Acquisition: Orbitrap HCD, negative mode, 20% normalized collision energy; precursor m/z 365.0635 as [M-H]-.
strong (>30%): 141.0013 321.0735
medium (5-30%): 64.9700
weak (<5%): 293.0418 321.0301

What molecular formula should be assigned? C16H18N2O4S2. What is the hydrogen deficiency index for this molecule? 9. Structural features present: carboxylic acid, tertiary amine, sulfonamide, benzene ring, piperazine, thiophene. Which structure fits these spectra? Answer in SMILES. c1cscc1C(C(=O)O)N1CCN(S(=O)(=O)c2ccccc2)CC1.
